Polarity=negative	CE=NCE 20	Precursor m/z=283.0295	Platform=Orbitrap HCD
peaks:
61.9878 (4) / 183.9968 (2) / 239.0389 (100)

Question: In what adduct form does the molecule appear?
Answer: [M-H]-
Question: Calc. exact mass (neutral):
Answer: 284.0364
Question: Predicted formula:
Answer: C12H10ClFN2O3
Question: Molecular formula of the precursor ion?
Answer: C12H9ClFN2O3-
Question: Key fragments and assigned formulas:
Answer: 239.0389 C11H9ClFN2O-
Question: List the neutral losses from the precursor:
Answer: CO2 (carbon dioxide) to 239.0389
Question: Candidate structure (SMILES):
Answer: C1(C(=O)O)=NN(Cc2ccc(F)cc2Cl)C(=O)CC1
